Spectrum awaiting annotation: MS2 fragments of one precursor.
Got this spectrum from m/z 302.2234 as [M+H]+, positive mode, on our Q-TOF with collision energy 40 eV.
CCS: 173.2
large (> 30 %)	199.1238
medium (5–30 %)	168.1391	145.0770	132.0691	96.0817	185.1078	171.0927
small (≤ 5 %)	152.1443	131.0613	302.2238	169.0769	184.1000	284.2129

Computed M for [M+H]+: 302.2234 - 1.0073 = 301.2161
Only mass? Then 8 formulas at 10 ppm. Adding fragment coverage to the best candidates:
C15H28FN3O2 -1.4 ppm, 18%
C18H27N3O +2.4 ppm, 99%
C16H32NO2P -3.1 ppm, 17%
C8H25F2N9O +3.7 ppm, 64%
C11H24FN9 +7.5 ppm, 75%
Under C18H27N3O, m/z 168.1391 reads as C10H18NO+; under C11H24FN9 it has no valid formula.
With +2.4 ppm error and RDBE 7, C18H27N3O fits the fragments better than the alternatives.
Which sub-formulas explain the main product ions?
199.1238 C13H15N2+, loss of C5H13NO
185.1078 C12H13N2+, loss of C6H15NO
171.0927 C11H11N2+, loss of C7H17NO
168.1391 C10H18NO+, loss of C8H10N2
145.0770 C9H9N2+, loss of C9H19NO
132.0691 C8H8N2+, loss of C10H20NO
96.0817 C6H10N+, loss of C12H18N2O
Which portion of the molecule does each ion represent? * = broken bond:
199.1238 *CCC(CC*)Cc1nc2ccccc2[nH]1
168.1391 *C1CCN(CC(O)C(C)C)CC1
145.0770 *C(*)Cc1nc2ccccc2[nH]1
132.0691 *Cc1nc2ccccc2[nH]1
Structure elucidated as CC(C)C(O)CN1CCC(Cc2nc3ccccc3[nH]2)CC1; its formula is C18H27N3O.
